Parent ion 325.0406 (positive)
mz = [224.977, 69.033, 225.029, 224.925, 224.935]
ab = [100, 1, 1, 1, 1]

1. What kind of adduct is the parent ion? [M+H]+
2. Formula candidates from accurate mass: C13H13N2O4PS (-0.1 ppm), C14H13ClN2O3S (-0.7 ppm), C16H14Cl2O3 (+4.1 ppm); 57 CHNOPSFCl formulas within 5 ppm
3. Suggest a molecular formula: C14H13ClN2O3S
4. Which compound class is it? 1-benzothiophenes
5. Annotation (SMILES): COc1ccc2c(Cl)c(C(=O)NNC(=O)C3CC3)sc2c1
6. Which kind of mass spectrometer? Orbitrap ID-X
7. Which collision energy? NCE 20%
